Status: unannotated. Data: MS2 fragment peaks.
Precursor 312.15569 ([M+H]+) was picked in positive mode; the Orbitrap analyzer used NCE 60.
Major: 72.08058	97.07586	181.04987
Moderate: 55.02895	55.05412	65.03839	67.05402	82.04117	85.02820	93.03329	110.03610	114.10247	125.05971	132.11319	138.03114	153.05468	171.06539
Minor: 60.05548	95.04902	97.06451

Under [M+H]+, neutral M equals 312.15569 - 1.0073 = 311.1484 Da.
5 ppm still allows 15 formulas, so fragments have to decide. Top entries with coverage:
C14H21N3O5 +0.9 ppm, 100%
C12H23F2N3O2S +1.6 ppm, 99%
C15H17N7O -3.4 ppm, 57%
C9H22ClN7O3 +3.7 ppm, 79%
Candidate C14H21N3O5 preferred (+0.9 ppm, RDBE 6); candidates such as C12H23F2N3O2S achieve the same coverage only with more heteroatom kinds.
How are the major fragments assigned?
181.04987 C9H9O4+, loss of C5H13N3O
171.06539 C8H11O4+, loss of C6H11N3O
153.05468 C8H9O3+, loss of C6H13N3O2
114.10247 C5H12N3+, loss of C9H10O5
97.07586 C5H9N2+, loss of C9H13NO5
85.02820 C4H5O2+, loss of C10H17N3O3
65.03839 C5H5+, loss of C9H17N3O5
55.05412 C4H7+, loss of C10H15N3O5
55.02895 C2H3N2+, loss of C12H19NO5
Confirmed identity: Leonurine, C14H21N3O5, COc1cc(C(=O)OCCCCN=C(N)N)cc(OC)c1O
NPClassifier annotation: Shikimates and Phenylpropanoids / Phenolic acids (C6-C1)
